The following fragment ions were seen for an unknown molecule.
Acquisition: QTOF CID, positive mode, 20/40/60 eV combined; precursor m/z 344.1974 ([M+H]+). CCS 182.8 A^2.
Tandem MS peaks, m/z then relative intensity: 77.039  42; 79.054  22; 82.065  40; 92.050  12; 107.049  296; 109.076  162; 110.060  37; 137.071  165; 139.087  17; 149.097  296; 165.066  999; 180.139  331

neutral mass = 343.1896
diagnostic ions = 77.039 = phenyl
formula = C19H25N3O3
rdbe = 9
smiles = CC(C)Oc1cccc(CN(C)C(=O)Nc2c(C)ccn(C)c2=O)c1
